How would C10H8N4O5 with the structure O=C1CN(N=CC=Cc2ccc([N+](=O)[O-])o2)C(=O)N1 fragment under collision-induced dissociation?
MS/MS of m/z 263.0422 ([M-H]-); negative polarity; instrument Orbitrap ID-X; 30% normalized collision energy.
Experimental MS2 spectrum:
# mass/charge;I(rel)
41.998;100
45.993;12
99.019;5
